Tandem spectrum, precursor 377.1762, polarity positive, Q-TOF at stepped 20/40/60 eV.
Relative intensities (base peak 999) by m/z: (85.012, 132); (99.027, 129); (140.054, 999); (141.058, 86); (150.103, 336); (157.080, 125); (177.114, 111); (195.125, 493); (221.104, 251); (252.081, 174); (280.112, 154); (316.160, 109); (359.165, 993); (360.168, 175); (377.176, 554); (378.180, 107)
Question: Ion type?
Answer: [M+H]+
Question: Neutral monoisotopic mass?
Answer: 376.1681
Question: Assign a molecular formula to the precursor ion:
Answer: C17H25N6O2S+
Question: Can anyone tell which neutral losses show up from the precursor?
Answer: H2O (water) to 359.165
Question: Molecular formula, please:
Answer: C17H24N6O2S
Question: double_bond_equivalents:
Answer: 9
Question: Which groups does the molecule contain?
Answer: lactam; urea; pyrazole; thiazole
Question: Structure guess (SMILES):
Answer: CC(C)c1csc(CNC(=O)NC2CCCN(c3ccn(C)n3)C2=O)n1
